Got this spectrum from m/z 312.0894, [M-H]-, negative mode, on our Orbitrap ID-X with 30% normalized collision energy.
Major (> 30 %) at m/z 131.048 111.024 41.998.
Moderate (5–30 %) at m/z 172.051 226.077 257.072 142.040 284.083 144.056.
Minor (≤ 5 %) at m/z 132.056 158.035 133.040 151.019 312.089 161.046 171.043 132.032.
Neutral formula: C15H12FN5O2
Molecular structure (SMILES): O=C(COc1ccc(F)cc1)Nc1ccc(-n2cnnn2)cc1
